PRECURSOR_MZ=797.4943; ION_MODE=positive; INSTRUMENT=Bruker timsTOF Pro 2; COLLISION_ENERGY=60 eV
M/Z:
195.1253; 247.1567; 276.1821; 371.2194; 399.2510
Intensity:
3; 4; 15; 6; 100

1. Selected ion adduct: [2M+H]+
2. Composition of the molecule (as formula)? C21H30N6O2
3. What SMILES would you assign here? Cc1nc(C(=O)N(C)C)nc(N2CCC(NCc3cc(C4CCC4)on3)C2)c1C
